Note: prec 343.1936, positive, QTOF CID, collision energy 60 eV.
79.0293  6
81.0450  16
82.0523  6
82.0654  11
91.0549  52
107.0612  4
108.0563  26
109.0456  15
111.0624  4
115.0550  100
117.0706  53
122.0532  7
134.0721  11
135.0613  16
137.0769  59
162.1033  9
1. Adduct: [M+H]+
2. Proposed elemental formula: C19H23FN4O
3. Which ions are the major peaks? 137.0769 C9H10F+; 135.0613 C9H8F+; 81.0450 C4H5N2+
4. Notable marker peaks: 109.0456 = fluorobenzyl
5. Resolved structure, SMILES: Fc1cc(C(C)NC(=O)C2CCN(c3cnccn3)CC2)ccc1C
